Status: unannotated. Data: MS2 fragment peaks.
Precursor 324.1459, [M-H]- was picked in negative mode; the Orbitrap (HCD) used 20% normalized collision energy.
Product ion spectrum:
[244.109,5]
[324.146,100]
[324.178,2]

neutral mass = 325.1539
formula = C17H19N5O2
groups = amide, aniline nitrogen, benzene ring, piperidine
smiles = NC(=O)c1ccc(N2CCCCC2)c(NC(=O)c2ccnnc2)c1
